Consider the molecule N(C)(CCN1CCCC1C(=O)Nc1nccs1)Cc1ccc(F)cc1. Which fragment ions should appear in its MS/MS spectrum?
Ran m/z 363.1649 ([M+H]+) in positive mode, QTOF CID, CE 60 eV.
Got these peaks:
Product m/z | 83.0288 | 96.0810 | 106.0653 | 109.0451 | 124.0758 | 166.1031
rel_int | 4 | 3 | 6 | 100 | 7 | 2
